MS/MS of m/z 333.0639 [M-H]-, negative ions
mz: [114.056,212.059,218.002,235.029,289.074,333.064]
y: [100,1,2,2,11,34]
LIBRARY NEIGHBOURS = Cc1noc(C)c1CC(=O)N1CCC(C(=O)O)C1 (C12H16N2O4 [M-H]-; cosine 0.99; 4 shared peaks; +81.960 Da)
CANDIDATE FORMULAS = C11H15ClF4N2O3 (+1.3 ppm), C13H17F2N2O2PS (-1.4 ppm), C16H15ClN2O4 (-2.6 ppm), C14H14ClF3N2O2 (+4.7 ppm); 96 CHNOPSFCl formulas within 10 ppm
FORMULA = C16H15ClN2O4
FRAGMENTS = 289.074 C15H14ClN2O2-, 114.056 C5H8NO2-
RDBE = 10
GROUPS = carboxylic acid, amide, benzene ring, pyrrolidine, aryl chloride
SMILES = O=C(O)C1CCN(C(=O)Cc2coc(-c3ccc(Cl)cc3)n2)C1
INSTRUMENT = Bruker timsTOF Pro 2
COLLISION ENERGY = 20/40/60 eV combined
CCS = 190.8
